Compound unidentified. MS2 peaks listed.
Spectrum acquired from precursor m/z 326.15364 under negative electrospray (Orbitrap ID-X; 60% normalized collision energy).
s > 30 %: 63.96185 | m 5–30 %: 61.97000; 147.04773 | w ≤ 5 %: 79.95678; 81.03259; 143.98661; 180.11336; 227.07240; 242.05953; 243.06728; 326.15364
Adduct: [M-H]-
Neutral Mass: 327.1617
Formula: C15H25N3O3S
Groups: aniline nitrogen; sulfonamide; pyrazole
Smiles: O=S(=O)(Nc1cnn(CC2CCOCC2)c1)C1CCCCC1
